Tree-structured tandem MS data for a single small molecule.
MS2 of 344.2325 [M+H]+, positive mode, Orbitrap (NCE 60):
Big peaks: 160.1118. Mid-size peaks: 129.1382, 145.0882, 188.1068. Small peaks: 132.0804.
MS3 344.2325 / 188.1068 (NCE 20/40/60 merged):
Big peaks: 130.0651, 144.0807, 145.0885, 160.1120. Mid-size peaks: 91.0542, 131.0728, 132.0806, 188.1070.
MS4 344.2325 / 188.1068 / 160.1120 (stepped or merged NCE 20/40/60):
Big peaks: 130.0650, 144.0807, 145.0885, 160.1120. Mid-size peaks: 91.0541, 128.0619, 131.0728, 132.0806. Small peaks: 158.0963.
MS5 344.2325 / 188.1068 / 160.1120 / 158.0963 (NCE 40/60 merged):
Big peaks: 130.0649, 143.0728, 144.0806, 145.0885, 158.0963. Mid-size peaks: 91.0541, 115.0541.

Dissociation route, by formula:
C20H30N3O2+, minus C8H16N2O gives C12H14NO+, minus CO gives C11H14N+, minus H2 gives C11H12N+
Question: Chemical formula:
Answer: C20H29N3O2
Question: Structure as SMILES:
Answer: CCCN1CCN(C(=O)CN2C(=O)C(C)(C)c3cc(C)ccc32)CC1
Question: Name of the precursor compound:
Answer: 3,3,5-TRIMETHYL-1-[2-OXO-2-(4-PROPYLPIPERAZIN-1-YL)ETHYL]-2,3-DIHYDRO-1H-INDOL-2-ONE
